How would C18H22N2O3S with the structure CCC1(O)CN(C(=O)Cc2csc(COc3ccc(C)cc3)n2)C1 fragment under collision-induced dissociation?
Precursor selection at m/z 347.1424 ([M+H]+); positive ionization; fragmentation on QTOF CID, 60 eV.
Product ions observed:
68.980 21
70.996 33
82.996 30
84.003 79
84.082 435
85.011 29
91.055 67
98.991 37
102.092 144
110.007 763
111.014 999
121.066 42
138.001 65
139.009 120
Ion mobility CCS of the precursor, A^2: 190.6
